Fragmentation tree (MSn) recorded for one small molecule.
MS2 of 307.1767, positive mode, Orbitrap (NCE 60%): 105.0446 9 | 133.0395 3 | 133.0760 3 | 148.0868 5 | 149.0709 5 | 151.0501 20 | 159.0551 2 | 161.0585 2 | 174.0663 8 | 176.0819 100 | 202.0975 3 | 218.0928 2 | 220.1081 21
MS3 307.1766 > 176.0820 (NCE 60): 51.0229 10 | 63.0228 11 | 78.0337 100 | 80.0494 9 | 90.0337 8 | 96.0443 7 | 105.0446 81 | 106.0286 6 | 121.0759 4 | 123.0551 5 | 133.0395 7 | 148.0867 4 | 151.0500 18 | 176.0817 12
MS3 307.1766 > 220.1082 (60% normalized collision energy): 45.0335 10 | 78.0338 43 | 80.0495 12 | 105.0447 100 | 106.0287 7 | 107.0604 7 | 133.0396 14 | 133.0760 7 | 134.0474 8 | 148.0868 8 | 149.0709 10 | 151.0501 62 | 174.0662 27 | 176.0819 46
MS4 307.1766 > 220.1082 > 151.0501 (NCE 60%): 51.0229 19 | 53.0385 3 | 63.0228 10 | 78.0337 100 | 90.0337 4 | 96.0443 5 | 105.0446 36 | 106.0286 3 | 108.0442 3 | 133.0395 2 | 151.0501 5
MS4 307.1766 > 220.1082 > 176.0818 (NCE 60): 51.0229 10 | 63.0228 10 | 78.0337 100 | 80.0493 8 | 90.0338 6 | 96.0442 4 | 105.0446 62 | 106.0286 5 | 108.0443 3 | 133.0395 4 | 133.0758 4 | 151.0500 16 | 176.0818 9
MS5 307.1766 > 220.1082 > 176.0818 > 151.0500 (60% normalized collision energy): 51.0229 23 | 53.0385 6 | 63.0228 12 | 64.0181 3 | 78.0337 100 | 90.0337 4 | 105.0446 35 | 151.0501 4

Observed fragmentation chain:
C15H23N4O3+ -(C6H13NO2)-> C9H10N3O+
C15H23N4O3+ -(C4H9NO)-> C11H14N3O2+ -(C2H4O)-> C9H10N3O+
Adduct: [M+H]+
Formula: C15H22N4O3
Smiles: Cc1nc(N2CCOCC2)ccc1NC(=O)N1CC(CO)C1
